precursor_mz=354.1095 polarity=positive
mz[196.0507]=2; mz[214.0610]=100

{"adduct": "[M+H]+", "formula": "C19H11N7O", "precursor_ion": "C19H12N7O+", "groups": "nitrile, benzene ring, pyrazole", "smiles": "N#Cc1cccc(-n2ccc(-c3nc(-c4n[nH]c5ccccc45)no3)n2)c1", "instrument": "Orbitrap ID-X", "collision_energy": "NCE 20%"}
